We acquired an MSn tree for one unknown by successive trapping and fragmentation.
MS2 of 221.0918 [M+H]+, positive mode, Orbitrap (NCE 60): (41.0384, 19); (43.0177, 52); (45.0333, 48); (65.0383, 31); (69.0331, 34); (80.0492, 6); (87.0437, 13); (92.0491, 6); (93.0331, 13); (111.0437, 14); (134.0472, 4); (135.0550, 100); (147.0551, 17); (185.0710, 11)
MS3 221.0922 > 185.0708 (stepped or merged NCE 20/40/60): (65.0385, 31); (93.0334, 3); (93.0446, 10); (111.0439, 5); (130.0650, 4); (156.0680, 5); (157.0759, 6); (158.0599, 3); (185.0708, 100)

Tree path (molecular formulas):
C11H13N2O3+ -(H4O2)-> C11H9N2O+
Top-ranked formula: C11H12N2O3. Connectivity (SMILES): c1ccc2nc(NCCCC(=O)O)oc2c1.
